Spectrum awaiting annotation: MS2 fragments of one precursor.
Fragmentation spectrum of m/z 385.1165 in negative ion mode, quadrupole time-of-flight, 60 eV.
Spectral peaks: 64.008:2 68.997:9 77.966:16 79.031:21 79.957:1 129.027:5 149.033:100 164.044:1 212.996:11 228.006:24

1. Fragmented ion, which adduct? [M-H]-
2. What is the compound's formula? C13H21F3N4O4S
3. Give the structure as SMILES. CC1COCC(CO)(CNS(=O)(=O)c2cc(C(F)(F)F)nn2C)N1C
